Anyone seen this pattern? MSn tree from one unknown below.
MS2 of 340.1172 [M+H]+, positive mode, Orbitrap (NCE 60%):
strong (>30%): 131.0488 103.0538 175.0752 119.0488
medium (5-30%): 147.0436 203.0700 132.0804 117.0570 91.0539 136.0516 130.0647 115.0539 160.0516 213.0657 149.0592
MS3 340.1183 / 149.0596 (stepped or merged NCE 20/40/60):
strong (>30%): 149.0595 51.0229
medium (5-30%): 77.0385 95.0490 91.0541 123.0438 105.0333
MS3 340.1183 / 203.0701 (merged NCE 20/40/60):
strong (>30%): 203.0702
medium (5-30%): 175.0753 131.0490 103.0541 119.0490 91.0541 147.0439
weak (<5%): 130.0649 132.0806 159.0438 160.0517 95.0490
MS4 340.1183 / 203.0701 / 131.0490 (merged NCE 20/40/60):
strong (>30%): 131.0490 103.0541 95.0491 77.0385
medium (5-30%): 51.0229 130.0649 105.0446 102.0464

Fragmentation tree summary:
C19H18NO5+, minus C10H9NO3 gives C9H9O2+
C19H18NO5+, minus C7H7NO2 gives C12H11O3+, minus C3H4O2 gives C9H7O+
{"formula": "C19H17NO5", "smiles": "O=C(O)c1ccc(NC(=O)C2CC2c2ccc3c(c2)OCCO3)cc1"}
